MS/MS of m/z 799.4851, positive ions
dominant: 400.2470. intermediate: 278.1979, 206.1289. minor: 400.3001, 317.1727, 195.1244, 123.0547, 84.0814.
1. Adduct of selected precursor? [2M+H]+
2. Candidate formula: C20H29N7O2
3. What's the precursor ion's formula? C40H59N14O4+
4. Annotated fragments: 278.1979 C14H24N5O+, 206.1289 C11H16N3O+, 195.1244 C9H15N4O+
5. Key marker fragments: 84.0814 = tetrahydropyridinium (piperidine type)
6. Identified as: 2-[1-(3-ethyl-1H-pyrazole-5-carbonyl)piperidin-3-yl]-5-(4-methylpiperazin-1-yl)-2,3-dihydropyridazin-3-one
7. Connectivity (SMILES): n1cc(N2CCN(C)CC2)cc(=O)n1C1CCCN(C(=O)c2cc(CC)n[nH]2)C1
8. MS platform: Bruker timsTOF Pro 2
9. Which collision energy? 60 eV
10. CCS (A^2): 283.2
